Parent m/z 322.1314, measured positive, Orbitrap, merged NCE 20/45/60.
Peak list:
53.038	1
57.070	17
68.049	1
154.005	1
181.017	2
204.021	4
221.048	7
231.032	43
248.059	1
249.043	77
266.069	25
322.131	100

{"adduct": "[M+H]+", "formula": "C16H20ClN3O2", "smiles": "CC(C)(C)NC(=O)C1CCN(c2nc3ccc(Cl)cc3o2)C1", "name": "N-tert-butyl-1-(6-chloro-1,3-benzoxazol-2-yl)pyrrolidine-3-carboxamide"}
